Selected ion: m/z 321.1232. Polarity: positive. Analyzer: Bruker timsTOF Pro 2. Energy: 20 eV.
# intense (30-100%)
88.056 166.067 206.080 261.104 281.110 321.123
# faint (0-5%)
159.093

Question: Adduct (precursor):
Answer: [M+H]+
Question: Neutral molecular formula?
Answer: C14H16F4N2O2
Question: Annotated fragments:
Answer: 281.110 C14H15F2N2O2+; 261.104 C14H14FN2O2+; 88.056 C4H7FN+
Question: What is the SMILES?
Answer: O=C(NCCOc1ccccc1C(F)(F)F)C1CC(F)CN1
Question: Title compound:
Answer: (2R,4S)-4-fluoro-N-{2-[2-(trifluoromethyl)phenoxy]ethyl}pyrrolidine-2-carboxamide
